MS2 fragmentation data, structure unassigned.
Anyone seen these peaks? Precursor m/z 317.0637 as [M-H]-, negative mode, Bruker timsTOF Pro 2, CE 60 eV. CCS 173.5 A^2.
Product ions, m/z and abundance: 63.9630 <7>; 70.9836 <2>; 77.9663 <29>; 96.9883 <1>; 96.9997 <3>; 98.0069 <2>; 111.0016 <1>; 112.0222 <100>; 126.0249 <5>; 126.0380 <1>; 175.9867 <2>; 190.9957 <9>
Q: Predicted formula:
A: C12H18N2O4S2
Q: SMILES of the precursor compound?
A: CCc1ncc(S(=O)(=O)N2CC(C(=O)O)CCC2C)s1
Q: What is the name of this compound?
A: 1-[(2-ethyl-1,3-thiazol-5-yl)sulfonyl]-6-methylpiperidine-3-carboxylic acid
